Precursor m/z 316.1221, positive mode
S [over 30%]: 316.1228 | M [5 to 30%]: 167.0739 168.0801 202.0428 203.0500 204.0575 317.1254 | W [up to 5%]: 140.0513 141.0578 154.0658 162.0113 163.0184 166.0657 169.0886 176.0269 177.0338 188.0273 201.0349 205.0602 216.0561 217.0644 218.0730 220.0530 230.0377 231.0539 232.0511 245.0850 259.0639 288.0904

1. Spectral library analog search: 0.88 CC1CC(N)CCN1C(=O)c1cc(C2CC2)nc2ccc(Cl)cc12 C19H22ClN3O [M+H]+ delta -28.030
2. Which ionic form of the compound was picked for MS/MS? [M+H]+
3. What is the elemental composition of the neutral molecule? C17H18ClN3O
4. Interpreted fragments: 204.0575 C12H11ClN+; 202.0428 C12H9ClN+; 167.0739 C12H9N+
5. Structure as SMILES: NC1CCN(C(=O)c2cc(C3CC3)nc3ccc(Cl)cc23)C1
6. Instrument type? Bruker timsTOF Pro 2
7. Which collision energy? stepped 20/40/60 eV
8. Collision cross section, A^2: 177.2
